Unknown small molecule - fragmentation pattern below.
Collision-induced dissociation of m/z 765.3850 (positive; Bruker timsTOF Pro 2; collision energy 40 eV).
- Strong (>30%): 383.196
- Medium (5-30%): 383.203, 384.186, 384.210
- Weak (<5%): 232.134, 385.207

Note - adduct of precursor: [2M+H]+
Assigned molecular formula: C22H26N2O4
Structure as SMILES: CC1CN(Cc2ccc(C(=O)NC(C(=O)O)c3ccccc3)cc2)CC(C)O1
